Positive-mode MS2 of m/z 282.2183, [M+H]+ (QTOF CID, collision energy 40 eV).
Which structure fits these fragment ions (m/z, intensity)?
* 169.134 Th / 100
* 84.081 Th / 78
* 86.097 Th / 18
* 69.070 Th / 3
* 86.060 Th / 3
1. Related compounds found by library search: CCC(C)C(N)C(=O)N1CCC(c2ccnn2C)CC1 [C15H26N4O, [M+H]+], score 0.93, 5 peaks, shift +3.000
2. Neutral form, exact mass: 281.2103
3. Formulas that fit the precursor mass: C12H28FN3O3 (-1.6 ppm), C15H27N3O2 (+2.5 ppm), C10H28ClN7 (+5.5 ppm); 5 CHNOPSFCl formulas within 10 ppm
4. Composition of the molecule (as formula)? C15H27N3O2
5. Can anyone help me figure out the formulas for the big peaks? 169.134 C9H17N2O+, 86.097 C5H12N+, 84.081 C5H10N+, 69.070 C5H9+
6. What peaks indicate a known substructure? 86.097 = leucine/isoleucine immonium, 84.081 = tetrahydropyridinium (piperidine type)
7. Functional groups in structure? amide; lactam; primary amine; piperidine
8. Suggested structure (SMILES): CCC(C)C(N)C(=O)N1CCCC(N2CCCC2=O)C1
